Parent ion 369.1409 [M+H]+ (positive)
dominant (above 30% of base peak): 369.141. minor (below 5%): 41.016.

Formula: C21H18F2N2O2
Groups: phenol, aniline nitrogen, benzene ring, pyridine, morpholine, aryl fluoride
Smiles: Oc1c(F)cc(-c2cnccc2-c2ccc(N3CCOCC3)cc2)cc1F
Instrument: Orbitrap ID-X
Collision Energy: NCE 20
